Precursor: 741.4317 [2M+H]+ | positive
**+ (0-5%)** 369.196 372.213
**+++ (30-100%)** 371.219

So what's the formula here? C19H26N6O2
Identify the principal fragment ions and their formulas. 371.219 C19H27N6O2+
Which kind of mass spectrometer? Bruker timsTOF Pro 2
Energy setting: 20 eV
CCS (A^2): 263.8
